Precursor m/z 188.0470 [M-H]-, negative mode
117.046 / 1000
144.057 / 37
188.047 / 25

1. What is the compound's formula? C9H7N3O2
2. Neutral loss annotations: CO2 (carbon dioxide) to 144.057
3. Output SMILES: OC(=O)c1ccccc1-n1cncn1
4. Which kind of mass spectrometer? Orbitrap ID-X
5. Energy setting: NCE 15%
